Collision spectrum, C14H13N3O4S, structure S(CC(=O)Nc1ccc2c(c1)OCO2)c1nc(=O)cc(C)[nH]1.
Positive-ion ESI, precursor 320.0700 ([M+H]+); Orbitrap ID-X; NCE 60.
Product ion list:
Intense [30-100%]:
96.0442 [C5H6NO+]
Moderate [5-30%]:
155.0272 [C6H7N2OS+]; 55.0177
Faint [0-5%]:
183.0223 [C7H7N2O2S+]; 120.0442 [C7H6NO+]; 92.0493 [C6H6N+]
